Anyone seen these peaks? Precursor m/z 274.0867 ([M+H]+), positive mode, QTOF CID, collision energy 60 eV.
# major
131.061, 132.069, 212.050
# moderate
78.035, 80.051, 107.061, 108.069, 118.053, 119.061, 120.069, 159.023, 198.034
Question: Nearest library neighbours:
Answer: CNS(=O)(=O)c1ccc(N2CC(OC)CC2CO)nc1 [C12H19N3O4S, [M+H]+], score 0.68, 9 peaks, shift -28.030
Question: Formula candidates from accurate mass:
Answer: C10H15N3O4S (+4.0 ppm), C9H17ClFNO5 (+5.5 ppm), C8H17FNO6P (+6.1 ppm), C7H19N3O4S2 (-8.3 ppm); 32 CHNOPSFCl formulas within 10 ppm
Question: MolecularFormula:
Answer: C10H15N3O4S
Question: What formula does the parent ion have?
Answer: C10H16N3O4S+
Question: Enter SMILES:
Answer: CN(c1ccc(S(N)(=O)=O)cn1)C1COCC1O
Question: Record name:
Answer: 6-{[(3R,4S)-4-hydroxyoxolan-3-yl](methyl)amino}pyridine-3-sulfonamide
